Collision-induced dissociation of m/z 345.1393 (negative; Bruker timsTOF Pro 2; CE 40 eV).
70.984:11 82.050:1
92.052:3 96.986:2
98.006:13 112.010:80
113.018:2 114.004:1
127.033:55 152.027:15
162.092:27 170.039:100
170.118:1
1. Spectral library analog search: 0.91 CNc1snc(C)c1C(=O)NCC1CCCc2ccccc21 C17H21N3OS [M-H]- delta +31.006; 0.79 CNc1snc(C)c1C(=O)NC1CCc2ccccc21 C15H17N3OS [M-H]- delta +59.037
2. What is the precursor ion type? [M-H]-
3. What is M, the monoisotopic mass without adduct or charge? 346.1463
4. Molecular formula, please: C17H22N4O2S
5. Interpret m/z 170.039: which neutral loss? C11H13NO
6. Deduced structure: CCCC(=O)Nc1ccc(CNC(=O)c2c(C)nsc2NC)cc1
